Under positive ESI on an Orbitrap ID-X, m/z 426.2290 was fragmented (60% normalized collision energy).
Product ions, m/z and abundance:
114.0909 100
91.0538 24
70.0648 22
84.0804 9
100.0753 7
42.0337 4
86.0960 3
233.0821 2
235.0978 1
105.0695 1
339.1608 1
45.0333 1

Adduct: [M+H]+
Formula: C26H27N5O
Smiles: Cc1c(Cc2ccccc2)c(NCCN2CCOCC2)n2c(nc3ccccc32)c1C#N
